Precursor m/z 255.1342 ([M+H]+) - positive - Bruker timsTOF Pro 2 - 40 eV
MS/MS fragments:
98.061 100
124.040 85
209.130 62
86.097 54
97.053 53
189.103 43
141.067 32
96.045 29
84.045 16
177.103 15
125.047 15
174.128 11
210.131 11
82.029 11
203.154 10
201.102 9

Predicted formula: C12H18N2O4. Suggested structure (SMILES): C(=O)(O)C(NC(=O)c1oc(C)nc1C)C(C)(C)C.
